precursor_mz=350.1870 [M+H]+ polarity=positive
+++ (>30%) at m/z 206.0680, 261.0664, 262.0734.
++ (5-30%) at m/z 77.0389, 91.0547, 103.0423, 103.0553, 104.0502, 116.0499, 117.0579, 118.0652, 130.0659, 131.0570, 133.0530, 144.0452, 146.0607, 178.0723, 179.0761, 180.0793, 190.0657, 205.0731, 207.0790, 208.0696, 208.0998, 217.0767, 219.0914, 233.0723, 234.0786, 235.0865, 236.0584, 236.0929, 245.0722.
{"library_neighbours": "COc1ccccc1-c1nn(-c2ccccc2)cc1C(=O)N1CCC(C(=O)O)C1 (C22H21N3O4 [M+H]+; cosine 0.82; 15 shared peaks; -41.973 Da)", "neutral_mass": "349.1790", "candidate_formulas": "C15H29Cl2N5 (-0.8 ppm), C9H26F2N7O3P (-1.6 ppm), C21H23N3O2 (+2.0 ppm), C13H27F4N3OS (-3.9 ppm); 39 CHNOPSFCl formulas within 10 ppm", "formula": "C21H23N3O2", "fragments": "262.0734 C16H10N2O2+, 261.0664 C16H9N2O2+, 236.0929 C15H12N2O+, 235.0865 C15H11N2O+, 77.0389 C6H5+", "smiles": "CCC(C)NC(=O)c1cn(-c2ccccc2)nc1-c1ccccc1OC", "name": "N-(butan-2-yl)-3-(2-methoxyphenyl)-1-phenyl-1H-pyrazole-4-carboxamide", "instrument": "Bruker timsTOF Pro 2", "collision_energy": "60 eV", "ccs": "191.6"}
